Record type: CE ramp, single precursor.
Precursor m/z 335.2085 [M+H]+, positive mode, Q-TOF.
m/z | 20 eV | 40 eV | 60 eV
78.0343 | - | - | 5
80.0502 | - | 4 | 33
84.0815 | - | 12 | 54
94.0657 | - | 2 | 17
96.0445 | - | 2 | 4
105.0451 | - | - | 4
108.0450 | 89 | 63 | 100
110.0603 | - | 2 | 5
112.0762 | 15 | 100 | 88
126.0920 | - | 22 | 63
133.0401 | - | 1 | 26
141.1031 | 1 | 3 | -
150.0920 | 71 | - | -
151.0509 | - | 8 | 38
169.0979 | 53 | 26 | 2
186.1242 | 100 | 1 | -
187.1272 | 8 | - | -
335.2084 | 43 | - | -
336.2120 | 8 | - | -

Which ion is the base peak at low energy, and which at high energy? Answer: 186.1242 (C8H16N3O2+) and 108.0450 (C6H6NO+), respectively.
1. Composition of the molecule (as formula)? C17H26N4O3
2. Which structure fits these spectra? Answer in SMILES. CNC(=O)C1CCN(C(=O)NCc2ccc(OC(C)C)nc2)CC1
